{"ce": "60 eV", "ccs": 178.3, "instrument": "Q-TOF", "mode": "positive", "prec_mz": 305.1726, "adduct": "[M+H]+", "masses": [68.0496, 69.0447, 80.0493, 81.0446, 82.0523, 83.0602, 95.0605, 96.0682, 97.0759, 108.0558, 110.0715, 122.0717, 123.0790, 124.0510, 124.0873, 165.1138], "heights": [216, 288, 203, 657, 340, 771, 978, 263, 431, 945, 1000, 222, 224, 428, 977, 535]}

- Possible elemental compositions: C14H20N6O2 (+1.8 ppm), C16H26F2OS (-6.3 ppm), C14H22F6 (+9.1 ppm); 23 CHNOPSFCl formulas within 10 ppm
- Proposed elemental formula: C14H20N6O2
- Any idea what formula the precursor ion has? C14H21N6O2+
- Peak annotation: 124.0873 C6H10N3+; 110.0715 C5H8N3+; 95.0605 C5H7N2+
- If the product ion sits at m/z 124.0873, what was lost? C8H11N3O2
- What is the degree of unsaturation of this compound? 8
- SMILES: C1CN(Cc2nc(CCC)no2)CC(=O)N1c1cnn(C)c1
